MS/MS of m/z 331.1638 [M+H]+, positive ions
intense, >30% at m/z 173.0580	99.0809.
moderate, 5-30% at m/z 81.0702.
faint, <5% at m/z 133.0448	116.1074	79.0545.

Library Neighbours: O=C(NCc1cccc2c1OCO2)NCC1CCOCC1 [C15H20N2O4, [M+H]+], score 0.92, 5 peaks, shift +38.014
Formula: C16H21F3N2O2
Fragments: 173.0580 C9H8F3+; 99.0809 C6H11O+; 81.0702 C6H9+
Smiles: Cc1cc(C(F)(F)F)ccc1CNC(=O)NCC1CCOCC1
Instrument: Bruker timsTOF Pro 2
Collision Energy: 40 eV
Ccs: 174.6
